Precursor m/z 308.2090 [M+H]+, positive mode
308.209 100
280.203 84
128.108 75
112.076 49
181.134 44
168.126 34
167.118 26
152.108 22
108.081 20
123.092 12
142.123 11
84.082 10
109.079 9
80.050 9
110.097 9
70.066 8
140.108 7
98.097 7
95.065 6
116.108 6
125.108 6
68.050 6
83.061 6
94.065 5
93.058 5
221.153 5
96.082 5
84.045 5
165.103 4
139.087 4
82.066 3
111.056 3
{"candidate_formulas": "C15H25N5O2 (+2.9 ppm), C14H30ClN3O2 (-3.0 ppm), C10H26ClN9 (+5.7 ppm), C14H29NO6 (+7.3 ppm), C10H23F2N9 (-8.9 ppm); 9 CHNOPSFCl formulas within 10 ppm", "formula": "C15H25N5O2", "rdbe": "6", "smiles": "CC1CN(Cc2cn(CC(=O)NCC3CC3)nn2)CC(C)O1", "instrument": "Bruker timsTOF Pro 2", "collision_energy": "20/40/60 eV combined", "ccs": "184.1"}
